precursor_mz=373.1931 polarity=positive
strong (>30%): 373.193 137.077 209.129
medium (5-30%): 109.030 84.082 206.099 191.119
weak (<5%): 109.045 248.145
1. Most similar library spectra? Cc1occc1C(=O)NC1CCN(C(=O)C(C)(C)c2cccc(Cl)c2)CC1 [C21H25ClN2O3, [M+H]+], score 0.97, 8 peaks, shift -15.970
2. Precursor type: [M+H]+
3. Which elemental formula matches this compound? C21H25FN2O3
4. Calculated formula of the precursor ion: C21H26FN2O3+
5. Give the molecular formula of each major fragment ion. 206.099 C12H13FNO+; 137.077 C9H10F+; 84.082 C5H10N+
6. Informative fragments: 109.045 = fluorobenzyl; 84.082 = tetrahydropyridinium (piperidine type)
7. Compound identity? N-{1-[2-(3-fluorophenyl)-2-methylpropanoyl]piperidin-4-yl}-2-methylfuran-3-carboxamide
8. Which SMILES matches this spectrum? Cc1occc1C(=O)NC1CCN(C(=O)C(C)(C)c2cccc(F)c2)CC1
9. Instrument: Bruker timsTOF Pro 2
10. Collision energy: 20 eV
11. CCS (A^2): 184.8
